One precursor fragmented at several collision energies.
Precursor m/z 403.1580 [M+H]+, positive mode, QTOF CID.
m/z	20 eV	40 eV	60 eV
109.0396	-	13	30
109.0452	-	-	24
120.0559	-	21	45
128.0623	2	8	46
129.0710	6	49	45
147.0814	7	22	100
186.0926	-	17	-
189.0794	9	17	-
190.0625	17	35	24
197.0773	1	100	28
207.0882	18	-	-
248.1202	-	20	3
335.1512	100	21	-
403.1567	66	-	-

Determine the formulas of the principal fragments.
197.0773 C11H11F2O+, 120.0559 C6H6N3+, 109.0452 C7H6F+, 109.0396 C5H5N2O+
Which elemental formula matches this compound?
C20H20F2N4O3
Structural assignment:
Cc1oc(-c2cnn(C)c2)nc1C(=O)NC1CCCc2cc(OC(F)F)ccc21
